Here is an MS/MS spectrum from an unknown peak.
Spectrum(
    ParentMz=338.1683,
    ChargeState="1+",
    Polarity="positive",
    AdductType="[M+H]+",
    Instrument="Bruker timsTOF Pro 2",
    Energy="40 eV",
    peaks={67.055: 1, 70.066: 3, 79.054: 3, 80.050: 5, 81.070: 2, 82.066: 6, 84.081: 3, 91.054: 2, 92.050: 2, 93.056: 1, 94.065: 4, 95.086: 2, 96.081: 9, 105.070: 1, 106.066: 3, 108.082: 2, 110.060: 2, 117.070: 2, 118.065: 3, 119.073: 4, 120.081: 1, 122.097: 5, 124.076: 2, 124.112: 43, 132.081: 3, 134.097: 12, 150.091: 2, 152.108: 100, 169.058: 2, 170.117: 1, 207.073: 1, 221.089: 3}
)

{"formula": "C17H21F2N3O2", "smiles": "CC(=O)Nc1cc(F)c(F)cc1NC(=O)C1CCN(C2CC2)CC1"}
